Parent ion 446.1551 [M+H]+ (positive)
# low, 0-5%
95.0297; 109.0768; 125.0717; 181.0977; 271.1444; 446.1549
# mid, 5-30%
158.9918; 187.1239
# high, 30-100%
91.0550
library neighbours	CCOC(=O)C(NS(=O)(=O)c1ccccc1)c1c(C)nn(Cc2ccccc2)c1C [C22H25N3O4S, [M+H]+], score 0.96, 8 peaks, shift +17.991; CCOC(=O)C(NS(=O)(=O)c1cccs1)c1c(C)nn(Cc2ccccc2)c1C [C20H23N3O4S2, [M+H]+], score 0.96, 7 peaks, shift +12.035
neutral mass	445.1472
formula	C22H24FN3O4S
name	ethyl 2-(1-benzyl-3,5-dimethyl-1H-pyrazol-4-yl)-2-(4-fluorobenzenesulfonamido)acetate
smiles	c1cc(F)ccc1S(=O)(=O)NC(C(=O)OCC)c1c(C)nn(Cc2ccccc2)c1C
instrument	Bruker timsTOF Pro 2
collision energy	40 eV
ccs	204.6
